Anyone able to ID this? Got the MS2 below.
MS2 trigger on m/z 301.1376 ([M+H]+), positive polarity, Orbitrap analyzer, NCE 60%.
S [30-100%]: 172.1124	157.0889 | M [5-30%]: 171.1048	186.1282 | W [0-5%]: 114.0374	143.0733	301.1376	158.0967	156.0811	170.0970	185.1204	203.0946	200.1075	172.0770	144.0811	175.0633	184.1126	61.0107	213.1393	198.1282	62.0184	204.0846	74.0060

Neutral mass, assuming [M+H]+: 301.1376 - 1.0073 = 300.1303 Da.
5 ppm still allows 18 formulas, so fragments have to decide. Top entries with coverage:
C14H21FN2O2S -1.5 ppm, 93%
C17H20N2OS +2.3 ppm, 96%
C7H18F2N8OS +3.6 ppm, 96%
Tied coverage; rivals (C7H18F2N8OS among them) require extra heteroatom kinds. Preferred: C17H20N2OS, +2.3 ppm, RDBE 9.
Here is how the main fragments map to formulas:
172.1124 C12H14N+, loss of C5H7NOS
171.1048 C12H13N+, loss of C5H8NOS
158.0967 C11H12N+, loss of C6H9NOS
157.0889 C11H11N+, loss of C6H10NOS
156.0811 C11H10N+, loss of C6H11NOS
143.0733 C10H9N+, loss of C7H12NOS
114.0374 C5H8NS+, loss of C12H13NO
Which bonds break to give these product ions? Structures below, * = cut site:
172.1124 *c1cc(C)nc2ccc(CC)cc12
171.1048 *c1cc(C)nc2ccc(CC)cc12
143.0733 *c1ccc2nc(C)cc(*)c2c1
It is 6-ETHYL-2-METHYL-4-(THIOMORPHOLINE-4-CARBONYL)QUINOLINE, C17H20N2OS; SMILES string CCc1ccc2nc(C)cc(C(=O)N3CCSCC3)c2c1.
